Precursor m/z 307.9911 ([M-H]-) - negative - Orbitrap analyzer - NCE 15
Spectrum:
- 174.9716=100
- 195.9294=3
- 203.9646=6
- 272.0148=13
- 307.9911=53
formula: C11H13Cl2NO3S
smiles: Cc1ccc(Cl)c(S(=O)(=O)NC(=O)C(C)C)c1Cl
